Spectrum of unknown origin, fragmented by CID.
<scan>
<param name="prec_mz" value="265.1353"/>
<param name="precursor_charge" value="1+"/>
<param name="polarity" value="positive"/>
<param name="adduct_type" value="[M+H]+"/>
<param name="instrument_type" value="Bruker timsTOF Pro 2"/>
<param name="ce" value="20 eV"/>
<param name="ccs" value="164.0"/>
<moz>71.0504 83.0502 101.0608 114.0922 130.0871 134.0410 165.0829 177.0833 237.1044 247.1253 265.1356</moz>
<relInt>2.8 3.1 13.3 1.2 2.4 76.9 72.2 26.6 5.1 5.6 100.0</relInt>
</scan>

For [M+H]+ the neutral molecule weighs 265.1353 - 1.0073 = 264.1280.
13 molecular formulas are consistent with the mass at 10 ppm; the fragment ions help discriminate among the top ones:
C15H21O2P +0.4 ppm, 59%
C14H17FN2O2 +2.3 ppm, 97%
C7H14F2N8O +8.2 ppm, 84%
C9H20N4O3S +9.1 ppm, 55%
C14H17FN2O2 explains m/z 101.0608 as C5H9O2+, a fragment for which C7H14F2N8O has no subformula.
Result: C14H17FN2O2 explains the most MS/MS signal at +2.3 ppm, RDBE 7.
Fragment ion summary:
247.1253 C14H16FN2O+, loss of water (H2O)
237.1044 C12H14FN2O2+, loss of ethylene (C2H4)
177.0833 C10H10FN2+, loss of C4H8O2
165.0829 C9H10FN2+, loss of C5H8O2
134.0410 C8H5FN+, loss of C6H13NO2
101.0608 C5H9O2+, loss of C9H9FN2
83.0502 C5H7O+, loss of C9H11FN2O
Substructure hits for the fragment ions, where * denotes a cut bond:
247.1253 *CC1(N(C)Cc2ccc(F)c(C#N)c2)CCOC1
237.1044 *OCC(*)(CO)N(C)Cc1ccc(F)c(C#N)c1
165.0829 *N(C)Cc1ccc(F)c(C#N)c1
134.0410 *Cc1ccc(F)c(C#N)c1
Identified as 2-fluoro-5-({[3-(hydroxymethyl)oxolan-3-yl](methyl)amino}methyl)benzonitrile (C14H17FN2O2); SMILES: CN(Cc1ccc(F)c(C#N)c1)C1(CO)CCOC1
